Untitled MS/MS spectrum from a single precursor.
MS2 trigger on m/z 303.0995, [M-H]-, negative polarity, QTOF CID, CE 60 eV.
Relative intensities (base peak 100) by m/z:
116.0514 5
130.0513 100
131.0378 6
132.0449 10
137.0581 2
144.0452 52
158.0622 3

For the [M-H]- case the neutral comes to 303.0995 + 1.0073 = 304.1068 Da.
Candidate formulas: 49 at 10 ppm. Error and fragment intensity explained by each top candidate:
C15H16N2O5 +2.8 ppm, 100%
C13H13FN6O2 -5.3 ppm, 100%
C9H17N6O4P +6.2 ppm, 100%
C14H17N4O2P -7.0 ppm, 100%
Equal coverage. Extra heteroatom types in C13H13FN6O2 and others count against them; C15H16N2O5 stands (+2.8 ppm, RDBE 9).
Annotated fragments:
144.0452 C9H6NO-, loss of C6H9NO4
132.0449 C8H6NO-, loss of C7H9NO4
131.0378 C8H5NO-, loss of C7H10NO4
130.0513 C5H8NO3-, loss of C10H7NO2
116.0514 C8H6N-, loss of C7H9NO5
Structural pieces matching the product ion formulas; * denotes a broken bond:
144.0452 *CN1Cc2ccccc2C1=O
132.0449 *N1Cc2ccccc2C1=O
131.0378 *N1Cc2ccccc2C1=O
130.0513 *N1CCOC(C(=O)O)C1
Solution: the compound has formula C15H16N2O5 and SMILES O=C(O)C1CN(C(=O)CN2Cc3ccccc3C2=O)CCO1.
